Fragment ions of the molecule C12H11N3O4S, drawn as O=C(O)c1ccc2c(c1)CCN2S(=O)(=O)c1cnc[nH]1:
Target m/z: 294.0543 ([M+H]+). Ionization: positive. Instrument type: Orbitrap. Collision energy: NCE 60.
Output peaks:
# 30-100%
163.063 [C9H9NO2+] 162.055 [C9H8NO2+] 118.065 [C8H8N+]
# 5-30%
146.060 [C9H8NO+] 144.044 [C9H6NO+] 119.073 [C8H9N+]
# 0-5%
91.054 [C7H7+]
